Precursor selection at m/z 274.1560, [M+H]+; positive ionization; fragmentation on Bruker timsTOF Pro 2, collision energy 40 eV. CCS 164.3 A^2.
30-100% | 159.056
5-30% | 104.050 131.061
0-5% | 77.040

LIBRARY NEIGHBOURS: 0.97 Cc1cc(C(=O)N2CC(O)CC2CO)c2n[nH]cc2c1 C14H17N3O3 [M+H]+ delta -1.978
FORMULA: C15H19N3O2
FRAGMENTS: 159.056 C9H7N2O+; 131.061 C8H7N2+; 104.050 C7H6N+; 77.040 C6H5+
DIAGNOSTIC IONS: 77.040 = phenyl
SMILES: Cc1cc(C(=O)N2CCC(CO)CC2)c2n[nH]cc2c1
NAME: [1-(5-methyl-2H-indazole-7-carbonyl)piperidin-4-yl]methanol
